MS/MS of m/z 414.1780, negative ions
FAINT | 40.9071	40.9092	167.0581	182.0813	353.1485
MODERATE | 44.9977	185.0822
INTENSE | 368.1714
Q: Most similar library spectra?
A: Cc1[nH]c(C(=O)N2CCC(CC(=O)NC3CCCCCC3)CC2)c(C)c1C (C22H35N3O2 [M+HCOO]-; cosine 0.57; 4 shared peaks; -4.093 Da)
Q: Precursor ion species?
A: [M+HCOO]-
Q: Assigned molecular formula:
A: C19H23N5O3
Q: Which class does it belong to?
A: Organoheterocyclic compounds > Diazanaphthalenes > Benzodiazines
Q: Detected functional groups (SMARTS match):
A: methoxy, aniline nitrogen, benzene ring, pyrimidine
Q: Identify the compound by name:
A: trimetrexate
Q: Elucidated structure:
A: COc1cc(NCc2ccc3nc(N)nc(N)c3c2C)cc(OC)c1OC
Q: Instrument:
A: Orbitrap ID-X
Q: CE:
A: 20% (normalized)
